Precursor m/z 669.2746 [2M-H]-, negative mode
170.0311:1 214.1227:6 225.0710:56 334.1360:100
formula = C15H21N5O2S
instrument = Bruker timsTOF Pro 2
collision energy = stepped 20/40/60 eV
ccs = 242.4
